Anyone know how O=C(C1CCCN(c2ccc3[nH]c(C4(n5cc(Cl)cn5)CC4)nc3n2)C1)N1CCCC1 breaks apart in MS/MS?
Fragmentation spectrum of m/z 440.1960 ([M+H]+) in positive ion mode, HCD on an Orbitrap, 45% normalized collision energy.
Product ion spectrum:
267.1243 1000 (C15H15N4O+) | 239.1294 843 (C14H15N4+) | 341.1278 400 (C17H18ClN6+) | 369.1224 311 (C18H18ClN6O+) | 301.0969 61 (C14H14ClN6+) | 240.1371 55 | 166.1228 55 (C10H16NO+) | 211.0982 53 (C12H11N4+) | 338.1980 46 (C19H24N5O+) | 185.0822 34 (C10H9N4+) | 199.0980 34 (C11H11N4+) | 229.1087 27 (C12H13N4O+)
